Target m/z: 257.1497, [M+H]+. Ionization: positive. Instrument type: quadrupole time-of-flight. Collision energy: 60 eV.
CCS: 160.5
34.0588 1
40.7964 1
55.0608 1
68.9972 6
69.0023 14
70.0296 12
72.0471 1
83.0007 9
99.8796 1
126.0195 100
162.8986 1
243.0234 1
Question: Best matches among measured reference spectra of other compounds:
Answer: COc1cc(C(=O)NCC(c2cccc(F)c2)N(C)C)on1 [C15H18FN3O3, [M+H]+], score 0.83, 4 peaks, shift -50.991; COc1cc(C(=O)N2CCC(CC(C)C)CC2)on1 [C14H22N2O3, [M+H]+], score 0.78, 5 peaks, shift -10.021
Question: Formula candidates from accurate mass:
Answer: C12H20N2O4 (+0.5 ppm), C10H22F2N2OS (+1.3 ppm), C9H21FN2O5 (-4.0 ppm), C15H19F3 (-5.7 ppm), C11H23F2O2P (+8.0 ppm); 11 CHNOPSFCl formulas within 10 ppm
Question: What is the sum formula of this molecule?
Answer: C12H20N2O4
Question: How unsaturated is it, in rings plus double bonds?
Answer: 4
Question: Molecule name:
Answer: N-(2-hydroxy-4,4-dimethylpentyl)-3-methoxy-1,2-oxazole-5-carboxamide
Question: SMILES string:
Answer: COc1cc(C(=O)NCC(O)CC(C)(C)C)on1
